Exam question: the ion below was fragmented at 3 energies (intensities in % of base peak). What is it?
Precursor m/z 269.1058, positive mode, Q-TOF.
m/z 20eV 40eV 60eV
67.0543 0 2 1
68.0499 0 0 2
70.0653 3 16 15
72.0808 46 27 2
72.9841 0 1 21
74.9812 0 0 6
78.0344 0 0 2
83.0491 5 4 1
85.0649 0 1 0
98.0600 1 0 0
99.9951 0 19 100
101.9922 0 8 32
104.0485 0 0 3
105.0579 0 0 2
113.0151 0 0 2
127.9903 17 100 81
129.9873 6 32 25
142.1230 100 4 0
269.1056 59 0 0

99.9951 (C4H3ClN+) becomes the base peak at high energy, while 142.1230 (C8H16NO+) holds that role at low energy.
ADDUCT: [M+H]+
FRAGMENTS: 142.1230 C8H16NO+, 127.9903 C5H3ClNO+, 99.9951 C4H3ClN+, 72.0808 C4H10N+, 70.0653 C4H8N+
FORMULA: C13H17ClN2O2
SMILES: O=C(c1cc(Cl)c[nH]1)N(CC1CCOC1)C1CC1
NAME: 4-chloro-N-cyclopropyl-N-[(oxolan-3-yl)methyl]-1H-pyrrole-2-carboxamide
